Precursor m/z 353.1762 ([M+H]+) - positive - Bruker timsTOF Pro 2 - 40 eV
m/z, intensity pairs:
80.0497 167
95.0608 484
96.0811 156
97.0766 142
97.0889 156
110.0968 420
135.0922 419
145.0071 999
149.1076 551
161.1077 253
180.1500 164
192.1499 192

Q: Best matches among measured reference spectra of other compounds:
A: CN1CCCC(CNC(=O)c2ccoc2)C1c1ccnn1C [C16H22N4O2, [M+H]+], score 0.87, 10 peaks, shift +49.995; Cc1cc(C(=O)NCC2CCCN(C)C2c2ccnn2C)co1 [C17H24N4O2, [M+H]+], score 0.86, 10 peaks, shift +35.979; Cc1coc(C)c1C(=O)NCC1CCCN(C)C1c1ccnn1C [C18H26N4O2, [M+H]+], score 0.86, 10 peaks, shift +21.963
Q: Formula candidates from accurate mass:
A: C15H24N6O2S (+2.2 ppm), C13H29N4O3PS (-2.5 ppm), C14H29ClN4O2S (-3.0 ppm), C8H24F3N8O2P (-6.4 ppm), C13H23F3N6S (+9.2 ppm); 55 CHNOPSFCl formulas within 10 ppm
Q: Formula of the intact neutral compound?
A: C15H24N6O2S
Q: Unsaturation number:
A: 7
Q: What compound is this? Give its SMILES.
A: CN1CCCC(CNS(=O)(=O)c2cnn(C)c2)C1c1ccnn1C
